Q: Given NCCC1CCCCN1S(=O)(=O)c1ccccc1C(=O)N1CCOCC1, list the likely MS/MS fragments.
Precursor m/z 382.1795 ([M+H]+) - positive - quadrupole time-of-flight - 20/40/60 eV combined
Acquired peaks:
major (>30%): 254.049 [C11H12NO4S+], 382.181 [C18H28N3O4S+] | moderate (5-30%): 77.039 [C6H5+], 95.086 [C7H11+], 105.034 [C7H5O+], 168.996 [C7H5O3S+], 210.022 [C9H8NO3S+], 256.046, 295.111 [C14H19N2O3S+] | minor (<5%): 85.052 [C4H7NO+], 86.060 [C4H8NO+], 165.996 [C7H4NO2S+]
